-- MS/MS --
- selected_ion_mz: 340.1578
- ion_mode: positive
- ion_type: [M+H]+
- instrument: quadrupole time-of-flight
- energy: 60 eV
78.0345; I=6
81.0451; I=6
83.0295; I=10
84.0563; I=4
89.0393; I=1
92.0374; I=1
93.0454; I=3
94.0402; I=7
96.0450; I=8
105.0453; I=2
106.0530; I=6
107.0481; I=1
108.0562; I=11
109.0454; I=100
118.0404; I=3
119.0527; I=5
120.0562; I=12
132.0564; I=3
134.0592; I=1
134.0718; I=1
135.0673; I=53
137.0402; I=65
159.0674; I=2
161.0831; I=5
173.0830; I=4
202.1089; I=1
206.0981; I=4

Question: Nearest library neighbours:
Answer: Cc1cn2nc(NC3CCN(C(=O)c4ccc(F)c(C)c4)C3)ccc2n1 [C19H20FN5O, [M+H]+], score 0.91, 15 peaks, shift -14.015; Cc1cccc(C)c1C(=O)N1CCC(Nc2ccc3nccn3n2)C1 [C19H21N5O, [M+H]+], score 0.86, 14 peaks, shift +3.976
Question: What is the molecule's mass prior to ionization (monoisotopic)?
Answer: 339.1495
Question: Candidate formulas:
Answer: C7H21ClF3N9O (-1.3 ppm), C18H18FN5O (+2.9 ppm), C14H27Cl2N3O2 (+7.3 ppm), C12H23ClFN5O3 (+9.4 ppm); 41 CHNOPSFCl formulas within 10 ppm
Question: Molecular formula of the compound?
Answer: C18H18FN5O
Question: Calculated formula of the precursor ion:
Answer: C18H19FN5O+
Question: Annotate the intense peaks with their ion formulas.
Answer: 206.0981 C12H13FNO+; 137.0402 C8H6FO+; 109.0454 C7H6F+; 96.0450 C5H6NO+; 81.0451 C4H5N2+
Question: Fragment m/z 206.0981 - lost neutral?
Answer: C6H6N4
Question: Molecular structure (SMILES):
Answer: Cc1c(F)cccc1C(=O)N1CCC(Nc2ccc3nccn3n2)C1
